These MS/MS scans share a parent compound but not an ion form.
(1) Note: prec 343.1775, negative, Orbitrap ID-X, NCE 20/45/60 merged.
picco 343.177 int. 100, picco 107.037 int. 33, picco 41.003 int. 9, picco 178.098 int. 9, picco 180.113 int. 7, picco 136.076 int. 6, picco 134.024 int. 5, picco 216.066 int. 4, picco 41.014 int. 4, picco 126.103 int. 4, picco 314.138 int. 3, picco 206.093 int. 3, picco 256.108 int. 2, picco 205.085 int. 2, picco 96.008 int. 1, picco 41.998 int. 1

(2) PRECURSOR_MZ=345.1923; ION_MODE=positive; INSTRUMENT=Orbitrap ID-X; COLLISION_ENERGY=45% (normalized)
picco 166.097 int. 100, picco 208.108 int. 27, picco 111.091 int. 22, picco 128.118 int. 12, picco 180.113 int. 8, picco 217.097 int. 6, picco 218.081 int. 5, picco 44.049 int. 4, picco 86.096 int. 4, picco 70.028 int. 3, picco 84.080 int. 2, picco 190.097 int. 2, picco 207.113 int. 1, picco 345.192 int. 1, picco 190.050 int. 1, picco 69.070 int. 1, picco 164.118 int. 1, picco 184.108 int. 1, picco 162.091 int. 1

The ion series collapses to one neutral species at 344.1848 from 343.1775 as [M-H]-; 344.1850 from 345.1923 as [M+H]+.
{"formula": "C18H24N4O3", "fragments": "from the [M-H]- precursor, 180.113 C9H14N3O-; 178.098 C9H12N3O-; 136.076 C8H10NO-; 134.024 C7H4NO2-; 41.003 C2HO-", "smiles": "CCOc1ccc(NC(=O)C2CC(=O)NC(N3CCCCC3)=N2)cc1"}
